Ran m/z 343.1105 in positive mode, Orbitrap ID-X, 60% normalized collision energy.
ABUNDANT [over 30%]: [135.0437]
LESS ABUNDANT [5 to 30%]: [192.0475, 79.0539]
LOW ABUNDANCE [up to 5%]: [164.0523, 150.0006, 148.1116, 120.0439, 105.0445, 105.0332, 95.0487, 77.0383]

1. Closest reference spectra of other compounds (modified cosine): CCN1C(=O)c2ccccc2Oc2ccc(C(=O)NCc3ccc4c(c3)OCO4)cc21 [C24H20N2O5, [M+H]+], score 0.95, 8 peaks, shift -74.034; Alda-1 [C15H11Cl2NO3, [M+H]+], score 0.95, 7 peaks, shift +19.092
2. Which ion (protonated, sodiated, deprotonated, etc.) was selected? [M+H]+
3. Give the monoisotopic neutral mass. 342.1038
4. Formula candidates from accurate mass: C18H18N2O3S (-1.7 ppm), C12H17F3N2O6 (-1.9 ppm), C16H12F2N6O (-2.5 ppm), C20H19ClO3 (+2.8 ppm); 46 CHNOPSFCl formulas within 5 ppm
5. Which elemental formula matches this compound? C18H18N2O3S
6. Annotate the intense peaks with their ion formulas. 192.0475 C10H10NOS+; 135.0437 C8H7O2+; 79.0539 C6H7+
7. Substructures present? amide, benzene ring, thiophene
8. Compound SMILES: CC(C)n1cc2cc(C(=O)NCc3ccc4c(c3)OCO4)sc2c1
9. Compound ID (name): N-[(2H-1,3-BENZODIOXOL-5-YL)METHYL]-5-(PROPAN-2-YL)-5H-THIENO[2,3-C]PYRROLE-2-CARBOXAMIDE
